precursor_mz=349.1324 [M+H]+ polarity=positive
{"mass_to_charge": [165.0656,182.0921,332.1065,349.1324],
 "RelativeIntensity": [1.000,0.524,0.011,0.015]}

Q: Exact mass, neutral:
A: 348.1256
Q: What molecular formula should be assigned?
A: C16H20N4O3S
Q: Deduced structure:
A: CC(Cc1ccsc1)NC(=O)NCc1cn(C2CC2)c(=O)[nH]c1=O
Q: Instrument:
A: Orbitrap ID-X
Q: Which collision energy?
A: NCE 15%
